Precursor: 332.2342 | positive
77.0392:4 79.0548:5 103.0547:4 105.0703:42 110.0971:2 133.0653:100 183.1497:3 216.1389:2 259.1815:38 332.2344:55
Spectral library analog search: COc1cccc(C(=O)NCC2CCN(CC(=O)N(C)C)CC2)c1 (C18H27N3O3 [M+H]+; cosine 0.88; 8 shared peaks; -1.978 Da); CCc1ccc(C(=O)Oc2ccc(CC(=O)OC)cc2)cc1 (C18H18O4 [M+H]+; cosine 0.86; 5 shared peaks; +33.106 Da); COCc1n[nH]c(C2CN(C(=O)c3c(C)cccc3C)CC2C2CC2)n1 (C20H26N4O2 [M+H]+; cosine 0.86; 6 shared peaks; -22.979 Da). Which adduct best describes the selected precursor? [M+H]+. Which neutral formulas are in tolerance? C17H34NO3P (-2.1 ppm), C19H29N3O2 (+2.9 ppm), C24H29N (-9.3 ppm); 13 CHNOPSFCl formulas within 10 ppm. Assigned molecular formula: C19H29N3O2. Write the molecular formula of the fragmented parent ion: C19H30N3O2+. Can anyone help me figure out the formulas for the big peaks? 259.1815 C16H23N2O+, 133.0653 C9H9O+, 105.0703 C8H9+, 79.0548 C6H7+, 77.0392 C6H5+. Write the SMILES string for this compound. Cc1cccc(C)c1C(=O)NCC1CCN(CC(=O)N(C)C)CC1. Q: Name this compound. N-({1-[(dimethylcarbamoyl)methyl]piperidin-4-yl}methyl)-2,6-dimethylbenzamide. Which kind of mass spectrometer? Bruker timsTOF Pro 2. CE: stepped 20/40/60 eV. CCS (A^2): 188.9.
